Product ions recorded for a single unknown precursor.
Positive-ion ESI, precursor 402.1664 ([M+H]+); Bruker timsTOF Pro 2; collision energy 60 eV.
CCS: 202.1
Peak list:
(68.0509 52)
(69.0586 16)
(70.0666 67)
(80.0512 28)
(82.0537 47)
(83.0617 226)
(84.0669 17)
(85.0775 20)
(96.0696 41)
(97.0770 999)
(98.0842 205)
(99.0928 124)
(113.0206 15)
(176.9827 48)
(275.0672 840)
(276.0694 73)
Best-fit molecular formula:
C18H25F2N3O3S
What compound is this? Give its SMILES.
O=C(CN1CCN(S(=O)(=O)c2cc(F)ccc2F)CC1)NC1CCCCC1
Compound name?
N-cyclohexyl-2-[4-(2,5-difluorobenzenesulfonyl)piperazin-1-yl]acetamide
